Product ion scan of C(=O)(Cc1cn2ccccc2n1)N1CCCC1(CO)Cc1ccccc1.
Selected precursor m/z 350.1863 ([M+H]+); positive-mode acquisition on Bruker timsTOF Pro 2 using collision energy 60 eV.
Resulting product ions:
- TALL (>30%): 91.0544 [C7H7+],131.0611 [C8H7N2+]
- MEDIUM (5-30%): 78.0339 [C5H4N+],105.0451,129.0702 [C10H9+],159.0559 [C9H7N2O+]
- SHORT (<5%): 82.0652 [C5H8N+],128.0627 [C10H8+]
